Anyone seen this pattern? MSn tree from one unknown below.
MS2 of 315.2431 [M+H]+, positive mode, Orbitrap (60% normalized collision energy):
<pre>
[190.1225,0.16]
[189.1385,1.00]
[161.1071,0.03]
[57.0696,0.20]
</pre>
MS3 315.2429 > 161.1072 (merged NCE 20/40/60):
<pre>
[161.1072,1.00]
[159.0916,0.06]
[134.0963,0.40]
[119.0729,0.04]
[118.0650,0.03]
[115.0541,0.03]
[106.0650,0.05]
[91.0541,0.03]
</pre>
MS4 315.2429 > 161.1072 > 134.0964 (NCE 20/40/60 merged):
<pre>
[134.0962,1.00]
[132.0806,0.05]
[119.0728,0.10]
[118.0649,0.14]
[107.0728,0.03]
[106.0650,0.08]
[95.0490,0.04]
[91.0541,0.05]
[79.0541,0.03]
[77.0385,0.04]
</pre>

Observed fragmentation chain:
C20H31N2O+ -(C10H18O)-> C10H13N2+ -(CHN)-> C9H12N+
Question: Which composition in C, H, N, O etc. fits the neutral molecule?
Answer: C20H30N2O
Question: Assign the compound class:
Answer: Organonitrogen compounds / N-arylamides
Question: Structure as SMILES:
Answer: CCCC(CCC)C(=O)Nc1c2c(nc3c1CCC3)CCCC2
Question: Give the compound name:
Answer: N-{1H,2H,3H,5H,6H,7H,8H-CYCLOPENTA[B]QUINOLIN-9-YL}-2-PROPYLPENTANAMIDE
